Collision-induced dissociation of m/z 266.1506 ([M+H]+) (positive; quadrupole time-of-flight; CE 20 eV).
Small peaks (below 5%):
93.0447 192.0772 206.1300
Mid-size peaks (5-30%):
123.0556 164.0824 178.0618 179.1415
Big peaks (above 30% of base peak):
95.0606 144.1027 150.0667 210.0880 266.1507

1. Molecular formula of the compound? C13H19N3O3
2. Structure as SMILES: c1cnc(C)nc1C(=O)N(CC(=O)OC)C(C)CC
3. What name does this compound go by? methyl 2-[N-(butan-2-yl)-1-(2-methylpyrimidin-4-yl)formamido]acetate
